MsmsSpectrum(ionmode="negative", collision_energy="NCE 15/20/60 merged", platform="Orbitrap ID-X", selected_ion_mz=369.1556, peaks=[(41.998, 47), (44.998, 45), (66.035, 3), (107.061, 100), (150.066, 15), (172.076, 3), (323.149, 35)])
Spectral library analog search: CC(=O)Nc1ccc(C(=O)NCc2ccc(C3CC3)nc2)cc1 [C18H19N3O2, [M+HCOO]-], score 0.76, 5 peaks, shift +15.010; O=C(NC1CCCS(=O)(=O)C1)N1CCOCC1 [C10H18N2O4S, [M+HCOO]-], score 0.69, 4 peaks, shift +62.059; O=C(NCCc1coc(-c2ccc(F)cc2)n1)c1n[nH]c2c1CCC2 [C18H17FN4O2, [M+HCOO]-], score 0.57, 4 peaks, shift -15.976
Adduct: [M+HCOO]-
Formulas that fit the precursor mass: C11H17FN10O (+1.0 ppm), C15H26F2O3S (+1.0 ppm), C15H24ClF3N2 (-1.9 ppm), C18H20N4O2 (-3.8 ppm), C9H22FN8O2P (-4.1 ppm); 19 CHNOPSFCl formulas within 5 ppm
Elemental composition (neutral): C18H20N4O2
Any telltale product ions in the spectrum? 41.998 = cyanate
Degree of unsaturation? 11
Proposed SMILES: c1cc(N2CC(NC(=O)Nc3cccc(C)n3)CC2=O)ccc1C
